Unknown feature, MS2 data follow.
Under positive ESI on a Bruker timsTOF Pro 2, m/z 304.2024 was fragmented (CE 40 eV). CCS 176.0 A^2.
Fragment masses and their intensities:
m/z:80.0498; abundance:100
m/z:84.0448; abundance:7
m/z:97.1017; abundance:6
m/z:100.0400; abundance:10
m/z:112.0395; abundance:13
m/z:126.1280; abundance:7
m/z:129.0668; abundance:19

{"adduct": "[M+H]+", "neutral_mass": "303.1947", "precursor_ion": "C17H26N3O2+", "fragments": "129.0668 C5H9N2O2+, 112.0395 C5H6NO2+, 80.0498 C5H6N+", "formula": "C17H25N3O2", "rdbe": "7", "groups": "amide; lactam", "smiles": "C1CCCCCC1N1CC(C(=O)NCc2ccc[nH]2)CC1=O"}
